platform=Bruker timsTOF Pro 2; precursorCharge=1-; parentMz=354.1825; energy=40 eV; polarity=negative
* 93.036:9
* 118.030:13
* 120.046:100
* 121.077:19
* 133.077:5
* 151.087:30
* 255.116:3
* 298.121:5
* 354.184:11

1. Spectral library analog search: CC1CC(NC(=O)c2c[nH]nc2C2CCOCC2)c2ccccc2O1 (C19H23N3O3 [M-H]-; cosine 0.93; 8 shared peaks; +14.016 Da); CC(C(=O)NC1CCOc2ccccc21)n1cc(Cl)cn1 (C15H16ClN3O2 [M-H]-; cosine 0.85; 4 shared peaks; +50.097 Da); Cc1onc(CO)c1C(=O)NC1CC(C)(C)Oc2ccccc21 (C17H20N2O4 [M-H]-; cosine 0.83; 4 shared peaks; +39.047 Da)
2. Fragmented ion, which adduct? [M-H]-
3. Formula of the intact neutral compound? C20H25N3O3
4. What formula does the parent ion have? C20H24N3O3-
5. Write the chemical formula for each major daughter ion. 151.087 C8H11N2O-, 121.077 C7H9N2-, 120.046 C7H6NO-, 118.030 C7H4NO-, 93.036 C6H5O-
6. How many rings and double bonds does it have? 10
7. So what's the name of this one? N-(2,2-dimethyl-3,4-dihydro-2H-1-benzopyran-4-yl)-3-(oxan-4-yl)-1H-pyrazole-4-carboxamide
8. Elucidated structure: CC1(C)CC(NC(=O)c2c[nH]nc2C2CCOCC2)c2ccccc2O1
